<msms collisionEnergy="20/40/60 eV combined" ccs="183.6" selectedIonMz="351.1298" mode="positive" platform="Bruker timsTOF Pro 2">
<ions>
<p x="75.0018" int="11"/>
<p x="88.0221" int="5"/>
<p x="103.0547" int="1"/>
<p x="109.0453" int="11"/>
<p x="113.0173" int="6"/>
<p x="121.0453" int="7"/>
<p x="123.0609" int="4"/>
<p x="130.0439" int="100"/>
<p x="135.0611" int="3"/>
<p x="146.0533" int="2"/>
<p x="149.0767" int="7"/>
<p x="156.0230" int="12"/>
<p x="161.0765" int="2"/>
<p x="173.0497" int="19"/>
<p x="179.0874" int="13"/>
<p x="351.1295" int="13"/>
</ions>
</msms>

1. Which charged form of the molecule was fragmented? [M+H]+
2. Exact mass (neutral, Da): 350.1213
3. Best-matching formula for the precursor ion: C16H20FN4O2S+
4. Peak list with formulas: 179.0874 C11H12FO+, 173.0497 C5H9N4OS+, 156.0230 C5H6N3OS+, 149.0767 C10H10F+, 109.0453 C7H6F+
5. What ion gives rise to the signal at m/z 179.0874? C11H12FO+
6. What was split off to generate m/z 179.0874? C5H8N4OS
7. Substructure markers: 109.0453 = fluorobenzyl
8. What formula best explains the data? C16H19FN4O2S
9. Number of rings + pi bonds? 9
10. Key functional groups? urea; benzene ring; aryl fluoride
11. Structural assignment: CCc1nnc(NC(=O)NC2(c3ccc(F)cc3)CCOCC2)s1
